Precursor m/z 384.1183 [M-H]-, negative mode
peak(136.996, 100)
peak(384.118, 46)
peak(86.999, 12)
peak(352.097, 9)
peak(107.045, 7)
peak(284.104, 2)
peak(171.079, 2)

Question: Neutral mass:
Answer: 385.1249
Question: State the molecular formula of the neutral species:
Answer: C17H18F3N3O4
Question: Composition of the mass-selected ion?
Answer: C17H17F3N3O4-
Question: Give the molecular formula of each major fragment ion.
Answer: 136.996 C3F3N2O-
Question: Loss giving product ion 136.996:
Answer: C14H17NO3
Question: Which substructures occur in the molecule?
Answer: amide, methoxy, benzene ring, trifluoromethyl
Question: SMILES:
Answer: COC1(CNC(=O)c2cccc(-c3noc(C(F)(F)F)n3)c2)CCOCC1
Question: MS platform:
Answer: Bruker timsTOF Pro 2
Question: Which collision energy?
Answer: 20/40/60 eV combined
Question: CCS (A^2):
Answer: 202.6
